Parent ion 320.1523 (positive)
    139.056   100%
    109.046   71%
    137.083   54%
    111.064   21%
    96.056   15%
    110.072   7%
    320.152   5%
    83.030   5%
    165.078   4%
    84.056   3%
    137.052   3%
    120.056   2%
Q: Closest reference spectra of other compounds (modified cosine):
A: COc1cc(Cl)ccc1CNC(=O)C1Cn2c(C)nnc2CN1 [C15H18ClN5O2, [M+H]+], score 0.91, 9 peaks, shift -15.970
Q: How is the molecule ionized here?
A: [M+H]+
Q: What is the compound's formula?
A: C15H18FN5O2
Q: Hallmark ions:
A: 109.046 = fluorobenzyl
Q: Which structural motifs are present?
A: amide, methoxy, secondary amine, benzene ring, aryl fluoride
Q: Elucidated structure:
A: COc1ccc(F)cc1CNC(=O)C1Cn2c(C)nnc2CN1
Q: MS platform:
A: Bruker timsTOF Pro 2
Q: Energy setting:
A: 40 eV
Q: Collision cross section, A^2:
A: 167.6
